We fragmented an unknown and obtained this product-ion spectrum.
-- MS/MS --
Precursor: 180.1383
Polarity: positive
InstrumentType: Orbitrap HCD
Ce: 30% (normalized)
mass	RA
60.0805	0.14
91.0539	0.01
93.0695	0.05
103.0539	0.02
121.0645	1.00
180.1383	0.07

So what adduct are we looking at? [M]+
Can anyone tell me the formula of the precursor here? C11H18NO+
Fragmentation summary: 121.0645 C8H9O+, 93.0695 C7H9+, 60.0805 C3H10N+
Give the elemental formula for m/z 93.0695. C7H9+
Neutral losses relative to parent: C3H9N (trimethylamine) to 121.0645
Best-fit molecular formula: C11H18NO+
What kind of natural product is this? Alkaloids > Tyrosine alkaloids > Phenylethylamines
Groups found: phenol; quaternary ammonium; benzene ring
Translate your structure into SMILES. C[N+](C)(C)CCc1ccc(O)cc1
Compound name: Candicine
